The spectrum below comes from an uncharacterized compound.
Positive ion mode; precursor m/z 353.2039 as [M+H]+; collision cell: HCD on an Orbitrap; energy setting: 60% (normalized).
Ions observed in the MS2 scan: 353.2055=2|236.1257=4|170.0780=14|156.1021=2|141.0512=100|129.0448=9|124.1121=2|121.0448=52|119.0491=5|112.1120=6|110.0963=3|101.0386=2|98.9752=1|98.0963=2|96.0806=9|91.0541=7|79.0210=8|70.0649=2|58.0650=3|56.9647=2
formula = C19H26F2N2O2
smiles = CCN1CC2(CCN(CCc3cc(F)ccc3F)CC2)OC(C)C1=O
